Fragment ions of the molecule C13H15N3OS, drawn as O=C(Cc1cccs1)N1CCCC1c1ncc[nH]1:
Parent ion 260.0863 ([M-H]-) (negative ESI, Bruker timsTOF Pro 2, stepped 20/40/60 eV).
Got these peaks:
136.0876:100.0,122.9900:10.6,92.0246:8.0,108.0570:7.9,134.0739:2.5,119.0607:2.5,260.0841:2.0
